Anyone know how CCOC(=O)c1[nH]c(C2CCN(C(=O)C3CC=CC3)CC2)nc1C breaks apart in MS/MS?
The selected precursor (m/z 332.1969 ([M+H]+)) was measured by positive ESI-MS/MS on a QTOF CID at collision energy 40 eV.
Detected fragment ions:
M/Z;rel_int;assignment
93.034;21;C6H5O+
164.083;89;
175.087;57;C10H11N2O+
177.103;55;C10H13N2O+
190.098;106;C10H12N3O+
192.114;1000;C10H14N3O+
194.129;109;C10H16N3O+
220.109;172;C11H14N3O2+
258.161;26;C15H20N3O+
286.155;52;C16H20N3O2+
Ion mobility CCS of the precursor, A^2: 180.6
